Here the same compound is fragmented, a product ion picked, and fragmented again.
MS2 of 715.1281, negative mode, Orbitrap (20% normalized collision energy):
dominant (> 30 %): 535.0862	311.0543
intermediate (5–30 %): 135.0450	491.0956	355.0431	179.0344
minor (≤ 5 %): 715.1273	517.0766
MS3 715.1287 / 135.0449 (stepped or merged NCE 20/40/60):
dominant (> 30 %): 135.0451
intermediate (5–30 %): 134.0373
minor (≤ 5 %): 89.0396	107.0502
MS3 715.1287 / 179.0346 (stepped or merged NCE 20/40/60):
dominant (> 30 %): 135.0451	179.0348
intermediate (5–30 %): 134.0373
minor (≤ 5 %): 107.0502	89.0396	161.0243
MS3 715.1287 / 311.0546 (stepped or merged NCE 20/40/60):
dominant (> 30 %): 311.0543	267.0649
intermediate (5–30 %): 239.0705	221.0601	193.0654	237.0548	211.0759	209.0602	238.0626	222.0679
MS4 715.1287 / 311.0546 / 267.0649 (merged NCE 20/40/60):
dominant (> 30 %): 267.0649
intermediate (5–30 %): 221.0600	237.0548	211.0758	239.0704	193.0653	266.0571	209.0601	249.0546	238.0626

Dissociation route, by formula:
C36H27O16-, minus C28H20O14 gives C8H7O2-
C36H27O16-, minus C27H20O12 gives C9H7O4-
C36H27O16-, minus C19H16O10 gives C17H11O6-, minus CO2 gives C16H11O4-
{"adduct": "[M-H]-", "formula": "C36H28O16", "class": "Phenylpropanoids and polyketides / 2-arylbenzofuran flavonoids", "name": "Schizotenuin A", "smiles": "O=C(C=Cc1cc(O)c2oc(-c3ccc(O)c(O)c3)c(C(=O)OC(Cc3ccc(O)c(O)c3)C(=O)O)c2c1)OC(Cc1ccc(O)c(O)c1)C(=O)O", "main_family": "Lamiaceae"}
